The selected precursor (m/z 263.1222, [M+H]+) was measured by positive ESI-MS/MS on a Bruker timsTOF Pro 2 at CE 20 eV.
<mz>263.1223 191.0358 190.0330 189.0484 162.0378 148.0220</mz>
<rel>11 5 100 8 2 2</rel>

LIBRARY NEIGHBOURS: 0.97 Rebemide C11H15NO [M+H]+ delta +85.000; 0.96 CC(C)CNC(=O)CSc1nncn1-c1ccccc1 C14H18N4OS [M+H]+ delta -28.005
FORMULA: C14H18N2OS
FRAGMENTS: 190.0330 C10H8NOS+; 189.0484 C10H9N2S+
GROUPS: amide; benzene ring; thiazole
SMILES: CCC(C)NC(=O)CCc1nc2ccccc2s1
